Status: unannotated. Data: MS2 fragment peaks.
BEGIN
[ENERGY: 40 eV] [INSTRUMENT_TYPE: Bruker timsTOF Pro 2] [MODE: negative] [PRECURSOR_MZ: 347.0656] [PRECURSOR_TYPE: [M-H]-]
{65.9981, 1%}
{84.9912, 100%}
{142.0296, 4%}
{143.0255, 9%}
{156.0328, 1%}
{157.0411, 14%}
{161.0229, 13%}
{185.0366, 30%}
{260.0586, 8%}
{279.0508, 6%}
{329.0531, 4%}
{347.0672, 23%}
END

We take [M-H]-, so the intact neutral weighs 347.0656 + 1.0073 = 348.0729 Da.
We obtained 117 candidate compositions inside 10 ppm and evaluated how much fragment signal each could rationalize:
C12H9FN8O4 -0.6 ppm, 100%
C14H12F4N2O4 -1.3 ppm, 100%
C17H11F3N2O3 +2.0 ppm, 100%
C15H8N8O3 +2.7 ppm, 100%
Fragment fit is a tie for C17H11F3N2O3 and C15H8N8O3. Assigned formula C17H11F3N2O3 (+2.0 ppm, RDBE 12).
Reading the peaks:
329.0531 C17H8F3N2O2-, loss of water (H2O)
279.0508 C14H8F3NO2-, loss of C3H2NO
260.0586 C16H8N2O2-, loss of CH2F3O
161.0229 C7H4F3O-, loss of C10H6N2O2
157.0411 C9H5N2O-, loss of C8H5F3O2
142.0296 C9H4NO-, loss of C8H6F3NO2
84.9912 CF3O-, loss of C16H10N2O2
Proposed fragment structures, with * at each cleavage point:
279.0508 *c1cccc(NC(=O)c2ccc(OC(F)(F)F)cc2)c1
161.0229 *c1ccc(OC(F)(F)F)cc1
157.0411 *Nc1cccc(-c2cnco2)c1
142.0296 *c1cccc(-c2cnco2)c1
Structure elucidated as c1ccc(NC(=O)c2ccc(OC(F)(F)F)cc2)cc1-c1cnco1; its formula is C17H11F3N2O3.
